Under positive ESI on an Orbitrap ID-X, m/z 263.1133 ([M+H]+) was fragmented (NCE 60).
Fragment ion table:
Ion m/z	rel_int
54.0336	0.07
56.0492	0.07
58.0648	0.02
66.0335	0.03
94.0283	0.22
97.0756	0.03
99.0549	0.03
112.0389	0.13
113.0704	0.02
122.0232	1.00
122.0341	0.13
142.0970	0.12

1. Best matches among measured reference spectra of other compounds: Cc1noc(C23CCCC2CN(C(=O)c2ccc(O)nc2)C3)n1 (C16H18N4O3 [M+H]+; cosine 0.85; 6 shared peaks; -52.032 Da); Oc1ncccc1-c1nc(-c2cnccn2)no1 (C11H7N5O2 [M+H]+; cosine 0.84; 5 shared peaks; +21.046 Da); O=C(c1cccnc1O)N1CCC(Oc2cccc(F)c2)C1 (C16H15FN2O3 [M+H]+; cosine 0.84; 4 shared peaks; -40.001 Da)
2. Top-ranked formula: C12H14N4O3
3. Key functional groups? amide, urea, pyridine, piperazine
4. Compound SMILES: O=C(c1ccc(=O)[nH]c1)N1CCN2C(=O)NCC2C1
5. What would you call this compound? 7-(6-hydroxypyridine-3-carbonyl)-octahydroimidazo[1,5-a]pyrazin-3-one
